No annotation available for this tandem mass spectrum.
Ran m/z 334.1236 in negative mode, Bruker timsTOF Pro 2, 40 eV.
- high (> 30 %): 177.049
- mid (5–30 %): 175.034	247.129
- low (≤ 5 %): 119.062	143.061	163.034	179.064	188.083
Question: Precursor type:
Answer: [M-H]-
Question: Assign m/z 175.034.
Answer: C9H7N2S-
Question: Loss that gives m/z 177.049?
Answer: C7H11NO3
Question: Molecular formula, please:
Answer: C16H21N3O3S
Question: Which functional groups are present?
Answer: carboxylic acid; amide; thiophene; pyrimidine
Question: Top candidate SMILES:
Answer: CCCC(C)(NC(=O)c1sc2nc(C)nc(C)c2c1C)C(=O)O
